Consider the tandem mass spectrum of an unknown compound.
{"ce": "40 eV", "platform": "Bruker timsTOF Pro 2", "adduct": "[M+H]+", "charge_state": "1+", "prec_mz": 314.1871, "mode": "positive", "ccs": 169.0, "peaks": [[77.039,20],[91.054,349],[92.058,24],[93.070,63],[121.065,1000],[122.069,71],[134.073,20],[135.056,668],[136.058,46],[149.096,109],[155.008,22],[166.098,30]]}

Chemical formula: C18H23N3O2
Write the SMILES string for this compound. COc1ccccc1CC(C)N(C)C(=O)c1cc2n(n1)CCC2
Record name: N-[1-(2-methoxyphenyl)propan-2-yl]-N-methyl-4H,5H,6H-pyrrolo[1,2-b]pyrazole-2-carboxamide
